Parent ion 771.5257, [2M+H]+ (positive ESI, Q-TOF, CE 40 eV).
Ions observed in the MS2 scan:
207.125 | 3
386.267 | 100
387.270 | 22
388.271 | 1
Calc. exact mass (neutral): 385.2590. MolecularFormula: C20H31N7O. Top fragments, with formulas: 386.267 C20H32N7O+; 207.125 C10H15N4O+. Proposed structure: CCn1nccc1C1CCN(C(=O)NC2CCc3nnc(C(C)C)n3C2)CC1.
